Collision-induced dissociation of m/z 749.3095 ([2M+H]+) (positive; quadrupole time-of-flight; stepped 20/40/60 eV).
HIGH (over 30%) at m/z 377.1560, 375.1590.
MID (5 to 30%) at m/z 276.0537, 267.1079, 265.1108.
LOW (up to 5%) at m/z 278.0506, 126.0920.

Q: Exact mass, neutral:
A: 374.1510
Q: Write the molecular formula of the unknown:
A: C19H23ClN4O2
Q: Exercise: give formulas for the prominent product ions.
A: 276.0537 C13H11ClN3O2+, 265.1108 C14H18ClN2O+, 126.0920 C7H12NO+
Q: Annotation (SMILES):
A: CC1CCCCN1C(=O)c1ccc(NCc2noc(C3CC3)n2)cc1Cl
